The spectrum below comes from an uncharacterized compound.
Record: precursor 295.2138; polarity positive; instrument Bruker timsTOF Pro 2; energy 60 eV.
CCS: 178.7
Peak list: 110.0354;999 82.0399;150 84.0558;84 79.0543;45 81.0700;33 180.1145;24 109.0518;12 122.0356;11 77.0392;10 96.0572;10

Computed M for [M+H]+: 295.2138 - 1.0073 = 294.2065
Filtering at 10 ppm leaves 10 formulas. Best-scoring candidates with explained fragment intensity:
C13H31N2O3P -2.4 ppm, 94%
C14H31ClN2O2 -3.0 ppm, 76%
C15H26N4O2 +3.2 ppm, 100%
C10H27ClN8 +6.1 ppm, 75%
Formula C15H26N4O2 matches the most product ion signal (+3.2 ppm, 5 rings plus double bonds).
Can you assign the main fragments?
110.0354 C4H4N3O+, loss of C11H23NO
84.0558 C3H6N3+, loss of C12H21NO2
82.0399 C3H4N3+, loss of C12H23NO2
81.0700 C6H9+, loss of C9H18N4O2
79.0543 C6H7+, loss of C9H20N4O2
Conclusion: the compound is CC(C)CCn1ccc(NC(=O)NC2(C)CCOCC2)n1, formula C15H26N4O2.
